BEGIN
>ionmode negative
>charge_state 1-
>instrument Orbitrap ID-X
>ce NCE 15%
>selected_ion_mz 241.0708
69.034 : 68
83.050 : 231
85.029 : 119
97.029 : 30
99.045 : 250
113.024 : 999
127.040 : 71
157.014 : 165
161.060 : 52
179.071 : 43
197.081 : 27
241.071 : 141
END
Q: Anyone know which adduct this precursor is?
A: [M-H]-
Q: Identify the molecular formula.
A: C11H14O6
Q: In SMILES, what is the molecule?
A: CC=CC1OC2=C(C(=O)OC2(C)O)C(O)C1O
Q: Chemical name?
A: Massarilactone D
Q: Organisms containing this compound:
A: Carpobrotus edulis
